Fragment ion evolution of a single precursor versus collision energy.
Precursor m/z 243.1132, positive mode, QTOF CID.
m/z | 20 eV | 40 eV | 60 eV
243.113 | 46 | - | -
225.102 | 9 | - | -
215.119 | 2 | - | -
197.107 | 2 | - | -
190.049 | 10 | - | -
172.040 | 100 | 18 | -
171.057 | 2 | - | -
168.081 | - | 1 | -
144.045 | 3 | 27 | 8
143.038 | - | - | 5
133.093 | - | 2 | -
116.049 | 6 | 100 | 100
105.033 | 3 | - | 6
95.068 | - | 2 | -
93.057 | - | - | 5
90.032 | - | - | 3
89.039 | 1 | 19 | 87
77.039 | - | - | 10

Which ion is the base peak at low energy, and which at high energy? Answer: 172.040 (C10H6NO2+) and 116.049 (C8H6N+), respectively.
{"adduct": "[M+H-NH3]+", "fragments": "172.040 C10H6NO2+, 144.045 C9H6NO+, 116.049 C8H6N+, 77.039 C6H5+", "formula": "C14H17N3O2", "smiles": "CC(C)(N)CNC(=O)c1coc(-c2ccccc2)n1", "name": "N-(2-amino-2-methylpropyl)-2-phenyl-1,3-oxazole-4-carboxamide"}
